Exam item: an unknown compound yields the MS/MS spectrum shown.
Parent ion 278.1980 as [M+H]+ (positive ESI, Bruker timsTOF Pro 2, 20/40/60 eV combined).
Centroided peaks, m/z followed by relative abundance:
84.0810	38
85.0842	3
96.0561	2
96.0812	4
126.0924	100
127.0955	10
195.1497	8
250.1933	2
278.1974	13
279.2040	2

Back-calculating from [M+H]+, 278.1980 - 1.0073 yields a neutral mass of 277.1907 Da.
10 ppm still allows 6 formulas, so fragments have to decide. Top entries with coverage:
C14H23N5O +1.7 ppm, 91%
C11H24FN5O2 -2.5 ppm, 85%
C12H28N3O2P -4.3 ppm, 85%
C13H28ClN3O -4.9 ppm, 24%
Formula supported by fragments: C14H23N5O, +1.7 ppm, RDBE 6.
How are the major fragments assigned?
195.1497 C11H19N2O+, loss of C3H5N3
126.0924 C7H12NO+, loss of C7H12N4
96.0812 C6H10N+, loss of C8H14N4O
84.0810 C5H10N+, loss of C9H14N4O
Give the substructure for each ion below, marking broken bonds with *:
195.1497 *CN1CCCC1CN(C(C)=O)C1CC1
126.0924 *C(*)CN(C(C)=O)C1CC1
96.0812 *CC1CCCN1C*
These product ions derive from CC(=O)N(CC1CCCN1Cc1cnnn1C)C1CC1, molecular formula C14H23N5O.
The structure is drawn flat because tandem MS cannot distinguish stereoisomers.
